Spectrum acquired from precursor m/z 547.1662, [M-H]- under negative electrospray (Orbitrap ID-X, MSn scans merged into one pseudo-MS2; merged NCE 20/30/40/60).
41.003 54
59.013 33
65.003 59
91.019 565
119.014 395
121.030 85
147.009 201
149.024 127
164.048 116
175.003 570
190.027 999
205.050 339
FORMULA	C23H32O15
CLASS	Phenylpropanoids and polyketides > Cinnamic acids and derivatives > Hydroxycinnamic acids and derivatives
SMILES	COc1cc(C=CC(=O)OC2C(O)C(CO)OC2(CO)OC2OC(CO)C(O)C(O)C2O)cc(OC)c1O
NAME	Sibiricose A6
MAIN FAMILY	Polygalaceae
